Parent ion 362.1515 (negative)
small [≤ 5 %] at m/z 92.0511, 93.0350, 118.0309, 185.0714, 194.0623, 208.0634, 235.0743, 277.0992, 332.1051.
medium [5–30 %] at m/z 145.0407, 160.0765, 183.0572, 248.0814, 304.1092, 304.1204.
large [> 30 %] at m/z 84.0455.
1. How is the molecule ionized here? [M-H]-
2. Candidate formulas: C21H21N3O3 (+1.3 ppm), C10H23F2N5O7 (+6.1 ppm), C13H28ClF2N3O2S (+8.0 ppm); 71 CHNOPSFCl formulas within 10 ppm
3. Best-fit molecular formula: C21H21N3O3
4. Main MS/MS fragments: 304.1204 C19H16N2O2-, 304.1092 C18H14N3O2-, 248.0814 C15H10N3O-, 208.0634 C13H8N2O-, 183.0572 C11H7N2O-, 160.0765 C10H10NO-, 145.0407 C8H5N2O-, 84.0455 C4H6NO-
5. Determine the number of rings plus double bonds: 13
6. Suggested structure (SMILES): O=C(Nc1ccccc1C(=O)NC1CC1)c1cccc(N2CCCC2=O)c1
7. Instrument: Bruker timsTOF Pro 2
8. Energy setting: 60 eV
9. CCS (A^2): 192.2
